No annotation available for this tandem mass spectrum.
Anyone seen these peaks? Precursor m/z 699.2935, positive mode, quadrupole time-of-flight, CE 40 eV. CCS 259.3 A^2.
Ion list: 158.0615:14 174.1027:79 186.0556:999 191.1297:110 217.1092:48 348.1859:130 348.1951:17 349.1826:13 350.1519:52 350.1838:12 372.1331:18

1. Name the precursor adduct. [2M+H]+
2. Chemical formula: C20H19N3O3
3. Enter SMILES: CN(C)C(=O)c1cccc(NC(=O)Cn2c(=O)ccc3ccccc32)c1
